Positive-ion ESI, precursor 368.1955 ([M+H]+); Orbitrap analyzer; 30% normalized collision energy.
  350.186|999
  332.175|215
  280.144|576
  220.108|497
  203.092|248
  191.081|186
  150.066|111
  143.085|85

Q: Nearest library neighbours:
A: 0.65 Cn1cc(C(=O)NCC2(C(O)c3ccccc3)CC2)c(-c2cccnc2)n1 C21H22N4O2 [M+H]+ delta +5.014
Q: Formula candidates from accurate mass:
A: C15H26N7O2P (-0.9 ppm), C16H26ClN7O (-1.4 ppm), C15H30ClN3O5 (+2.2 ppm), C21H25N3O3 (-3.7 ppm), C13H27ClFN7O2 (-4.5 ppm); 26 CHNOPSFCl formulas within 5 ppm
Q: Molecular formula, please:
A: C21H25N3O3
Q: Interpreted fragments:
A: 350.186 C21H24N3O2+, 332.175 C21H22N3O+, 280.144 C17H18N3O+, 220.108 C11H14N3O2+, 191.081 C10H11N2O2+
Q: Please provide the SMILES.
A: CC(C)C(=O)Nc1cc(C(=O)N2CCC(O)(c3ccccc3)CC2)ccn1
